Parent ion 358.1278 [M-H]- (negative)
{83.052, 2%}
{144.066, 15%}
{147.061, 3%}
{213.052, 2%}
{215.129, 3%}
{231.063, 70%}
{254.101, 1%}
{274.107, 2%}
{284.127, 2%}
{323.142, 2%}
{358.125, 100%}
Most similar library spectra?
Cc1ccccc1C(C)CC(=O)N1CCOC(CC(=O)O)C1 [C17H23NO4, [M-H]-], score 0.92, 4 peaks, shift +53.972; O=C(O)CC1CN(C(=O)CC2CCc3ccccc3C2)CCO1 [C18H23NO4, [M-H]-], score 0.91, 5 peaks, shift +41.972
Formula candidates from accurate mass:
C17H20F3NO4 (+1.8 ppm), C16H22FNO7 (-8.2 ppm), C12H18F5N5O2 (-8.3 ppm); 71 CHNOPSFCl formulas within 10 ppm
What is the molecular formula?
C17H20F3NO4
Peak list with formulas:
144.066 C6H10NO3-
SMILES:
CC(CC(=O)N1CCOC(CC(=O)O)C1)c1ccccc1C(F)(F)F
Which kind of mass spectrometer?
Bruker timsTOF Pro 2
Energy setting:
20 eV
CCS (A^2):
187.1
